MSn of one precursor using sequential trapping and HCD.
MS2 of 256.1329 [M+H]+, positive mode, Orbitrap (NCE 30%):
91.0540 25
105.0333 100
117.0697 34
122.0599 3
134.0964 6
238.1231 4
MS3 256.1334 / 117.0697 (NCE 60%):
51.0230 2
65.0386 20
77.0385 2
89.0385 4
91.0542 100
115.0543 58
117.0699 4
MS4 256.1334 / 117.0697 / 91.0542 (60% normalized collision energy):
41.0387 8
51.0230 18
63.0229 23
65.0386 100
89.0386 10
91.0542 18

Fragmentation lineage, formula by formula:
C16H18NO2+, minus C7H9NO2 gives C9H9+, minus C2H2 gives C7H7+
Write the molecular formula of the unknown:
C16H17NO2
Chemical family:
Phenethylamines
Report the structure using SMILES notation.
O=C(NC(CO)Cc1ccccc1)c1ccccc1
Name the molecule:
N-benzoylphenylalaninol
